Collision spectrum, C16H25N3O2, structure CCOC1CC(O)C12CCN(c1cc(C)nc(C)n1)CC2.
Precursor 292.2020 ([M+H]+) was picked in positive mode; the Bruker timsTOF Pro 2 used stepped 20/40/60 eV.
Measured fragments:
108.0685;0.06 [C6H8N2+] 109.0761;0.06 [C6H9N2+] 124.0875;0.03 [C6H10N3+] 136.0874;0.09 [C7H10N3+] 190.1344;0.24 [C11H16N3+] 191.1326;0.05 202.1337;0.04 [C12H16N3+] 220.1450;0.58 [C12H18N3O+] 248.1762;0.10 [C14H22N3O+] 292.2025;1.00 [C16H26N3O2+]
Ion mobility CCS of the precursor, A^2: 174.6
